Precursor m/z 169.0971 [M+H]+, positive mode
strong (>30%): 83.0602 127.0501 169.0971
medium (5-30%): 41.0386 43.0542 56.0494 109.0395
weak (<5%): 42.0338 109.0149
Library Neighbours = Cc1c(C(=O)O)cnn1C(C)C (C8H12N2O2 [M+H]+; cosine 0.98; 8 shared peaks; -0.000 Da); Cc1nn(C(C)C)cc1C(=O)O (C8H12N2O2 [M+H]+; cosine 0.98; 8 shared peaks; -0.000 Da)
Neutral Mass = 168.0899
Formula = C8H12N2O2
Precursor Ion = C8H13N2O2+
Smiles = CC(C)c1cc(C(=O)O)n(C)n1
Instrument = Orbitrap ID-X
Collision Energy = 30% (normalized)
